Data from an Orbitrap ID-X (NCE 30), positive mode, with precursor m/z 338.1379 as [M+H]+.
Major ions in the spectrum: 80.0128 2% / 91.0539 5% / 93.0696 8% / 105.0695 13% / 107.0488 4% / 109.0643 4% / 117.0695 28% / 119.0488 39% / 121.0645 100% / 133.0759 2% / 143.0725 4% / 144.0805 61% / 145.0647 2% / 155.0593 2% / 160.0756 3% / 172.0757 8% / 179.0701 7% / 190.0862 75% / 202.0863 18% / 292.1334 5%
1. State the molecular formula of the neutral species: C20H19NO4
2. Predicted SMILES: Cc1ccc(-c2cc(COC(=O)COc3ccccc3C)no2)cc1
